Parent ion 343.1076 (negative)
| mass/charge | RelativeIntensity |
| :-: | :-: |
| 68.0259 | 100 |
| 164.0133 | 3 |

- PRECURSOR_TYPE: [M-H]-
- Formula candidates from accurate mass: C16H17ClN6O (-1.0 ppm), C14H21FN4OS2 (+2.3 ppm), C14H21N2O6P (+3.4 ppm), C9H13F5N8O (+4.7 ppm), C19H21O4P (-8.3 ppm); 78 CHNOPSFCl formulas within 10 ppm
- Which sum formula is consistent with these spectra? C16H17ClN6O
- Compound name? N-[1-(3-chlorophenyl)-5-ethyl-1H-pyrazol-4-yl]-2-(1H-1,2,4-triazol-1-yl)propanamide
- Which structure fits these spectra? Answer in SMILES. c1ncnn1C(C)C(=O)Nc1cnn(-c2cccc(Cl)c2)c1CC
- Instrument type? Bruker timsTOF Pro 2
- Energy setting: 60 eV
- Collision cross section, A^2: 185.8
